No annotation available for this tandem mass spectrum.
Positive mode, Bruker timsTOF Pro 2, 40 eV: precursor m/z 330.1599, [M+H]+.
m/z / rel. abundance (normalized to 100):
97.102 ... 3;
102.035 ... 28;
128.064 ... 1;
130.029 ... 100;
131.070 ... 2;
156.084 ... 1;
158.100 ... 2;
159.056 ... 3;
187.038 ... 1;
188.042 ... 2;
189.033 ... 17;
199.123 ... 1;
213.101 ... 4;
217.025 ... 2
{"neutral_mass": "329.1528", "precursor_ion": "C21H20N3O+", "fragments": "159.056 C9H7N2O+, 130.029 C8H4NO+, 102.035 C7H4N+", "formula": "C21H19N3O", "rdbe": "14", "groups": "amide, nitrile, benzene ring, indole, piperidine", "smiles": "N#Cc1ccc(C(=O)N2CCC(c3cc4ccccc4[nH]3)CC2)cc1"}
